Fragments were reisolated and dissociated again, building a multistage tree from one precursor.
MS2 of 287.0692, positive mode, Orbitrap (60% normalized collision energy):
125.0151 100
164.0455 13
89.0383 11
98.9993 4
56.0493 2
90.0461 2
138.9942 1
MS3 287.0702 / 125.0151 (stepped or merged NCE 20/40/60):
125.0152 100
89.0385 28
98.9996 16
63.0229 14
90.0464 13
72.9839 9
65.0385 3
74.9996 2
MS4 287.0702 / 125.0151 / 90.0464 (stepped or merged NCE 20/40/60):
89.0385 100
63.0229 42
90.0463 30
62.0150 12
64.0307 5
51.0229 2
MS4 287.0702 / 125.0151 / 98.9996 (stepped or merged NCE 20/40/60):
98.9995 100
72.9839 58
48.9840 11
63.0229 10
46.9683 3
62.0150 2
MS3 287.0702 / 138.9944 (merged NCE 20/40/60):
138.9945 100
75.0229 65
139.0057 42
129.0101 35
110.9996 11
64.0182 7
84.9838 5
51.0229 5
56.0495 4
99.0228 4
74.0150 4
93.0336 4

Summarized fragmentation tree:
C14H12ClN4O+, minus C7H6N4O gives C7H6Cl+, minus Cl gives C7H6+
C14H12ClN4O+, minus C7H6N4O gives C7H6Cl+, minus C2H2 gives C5H4Cl+
Q: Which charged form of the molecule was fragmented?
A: [M+H]+
Q: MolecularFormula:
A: C14H11ClN4O
Q: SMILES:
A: O=C(NCc1cccc(Cl)c1)c1cc2ncccn2n1
